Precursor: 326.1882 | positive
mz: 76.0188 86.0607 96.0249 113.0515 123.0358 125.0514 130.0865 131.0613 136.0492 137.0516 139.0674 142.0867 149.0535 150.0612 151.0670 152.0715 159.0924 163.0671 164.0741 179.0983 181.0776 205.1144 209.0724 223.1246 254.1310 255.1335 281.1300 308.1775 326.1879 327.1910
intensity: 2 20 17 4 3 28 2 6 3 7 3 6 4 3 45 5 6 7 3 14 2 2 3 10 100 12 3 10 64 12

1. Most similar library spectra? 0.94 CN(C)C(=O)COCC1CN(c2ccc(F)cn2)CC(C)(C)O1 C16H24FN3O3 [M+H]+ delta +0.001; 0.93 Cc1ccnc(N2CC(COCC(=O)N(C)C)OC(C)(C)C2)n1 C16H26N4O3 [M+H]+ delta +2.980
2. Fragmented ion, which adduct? [M+H]+
3. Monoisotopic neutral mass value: 325.1802
4. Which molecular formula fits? C16H24FN3O3
5. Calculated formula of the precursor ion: C16H25FN3O3+
6. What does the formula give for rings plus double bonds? 6
7. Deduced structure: CN(C)C(=O)COCC1CN(c2ncccc2F)CC(C)(C)O1
8. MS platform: Bruker timsTOF Pro 2
9. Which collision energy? 20/40/60 eV combined
10. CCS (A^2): 171.0
